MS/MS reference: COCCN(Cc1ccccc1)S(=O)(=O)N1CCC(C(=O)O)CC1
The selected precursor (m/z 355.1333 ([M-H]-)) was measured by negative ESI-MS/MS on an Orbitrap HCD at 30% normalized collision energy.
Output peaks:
m/e        Height     assignment
63.962     15         O2S-
64.970     35         HO2S-
79.957     9          O3S-
80.965     5
110.061    9          C6H8NO-
121.040    6
128.071    43         C6H10NO2-
148.043    100        C5H10NO2S-
190.017    27         C6H8NO4S-
228.069    12         C10H14NO3S-
282.101    4
355.132    32         C16H23N2O5S-
